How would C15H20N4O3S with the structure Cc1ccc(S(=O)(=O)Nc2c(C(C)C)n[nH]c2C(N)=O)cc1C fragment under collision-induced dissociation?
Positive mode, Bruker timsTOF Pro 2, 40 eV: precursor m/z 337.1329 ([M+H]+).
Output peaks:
strong (>30%): 133.065 136.051 153.078 168.101
medium (5-30%): 98.084 105.070 123.044 124.087 139.062 151.074 152.082 153.037
Ion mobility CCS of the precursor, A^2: 173.6
